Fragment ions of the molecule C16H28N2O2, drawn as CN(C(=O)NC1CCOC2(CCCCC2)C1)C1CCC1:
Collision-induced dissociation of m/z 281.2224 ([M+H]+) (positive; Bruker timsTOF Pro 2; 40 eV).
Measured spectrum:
above 30% of base peak: 129.1026 [C6H13N2O+] 112.0761 [C6H10NO+] 93.0703 [C7H9+] 79.0547 [C6H7+] 107.0859 [C8H11+] 84.0813 [C5H10N+] 81.0705 [C6H9+] 135.1174 [C10H15+] 86.0970 [C5H12N+]
5-30%: 109.1014 [C8H13+] 67.0548 [C5H7+] 91.0547 [C7H7+] 77.0392 [C6H5+] 75.0560 [C2H7N2O+] 71.0498 [C4H7O+]
below 5%: 153.1278 [C10H17O+] 123.1174 [C9H15+] 85.0659 [C5H9O+] 99.0811 [C6H11O+] 105.0706 [C8H9+]
Ion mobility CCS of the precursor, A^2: 169.0
